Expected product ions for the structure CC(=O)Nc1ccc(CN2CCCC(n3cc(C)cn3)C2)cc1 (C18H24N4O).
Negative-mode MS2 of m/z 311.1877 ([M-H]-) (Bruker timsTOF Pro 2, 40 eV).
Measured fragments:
strong (>30%): 147.0680
medium (5-30%): 81.0458 [C4H5N2-] 132.0424 132.0478 [C8H6NO-] 311.1908 [C18H23N4O-]
weak (<5%): 147.0247
